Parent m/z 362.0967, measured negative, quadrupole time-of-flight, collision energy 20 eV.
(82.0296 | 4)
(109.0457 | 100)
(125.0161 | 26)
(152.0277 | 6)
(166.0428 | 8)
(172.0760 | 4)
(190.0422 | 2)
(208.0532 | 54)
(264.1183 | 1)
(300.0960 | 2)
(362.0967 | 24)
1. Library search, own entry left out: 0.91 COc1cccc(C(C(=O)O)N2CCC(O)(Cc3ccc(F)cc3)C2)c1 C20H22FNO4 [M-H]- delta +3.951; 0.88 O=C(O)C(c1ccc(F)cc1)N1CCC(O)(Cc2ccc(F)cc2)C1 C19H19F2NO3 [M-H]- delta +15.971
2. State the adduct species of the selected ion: [M-H]-
3. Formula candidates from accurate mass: C19H19ClFNO3 (+0.6 ppm), C14H16F3N3O5 (-0.6 ppm), C12H27ClNO5PS (+1.0 ppm); 107 CHNOPSFCl formulas within 10 ppm
4. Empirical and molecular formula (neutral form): C19H19ClFNO3
5. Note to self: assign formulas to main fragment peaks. 208.0532 C11H11ClNO-, 166.0428 C9H9ClN-, 152.0277 C8H7ClN-, 125.0161 C7H6Cl-, 109.0457 C7H6F-
6. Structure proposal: O=C(O)c1cccc(CN2CCC(O)(Cc3ccc(F)cc3)C2)c1Cl
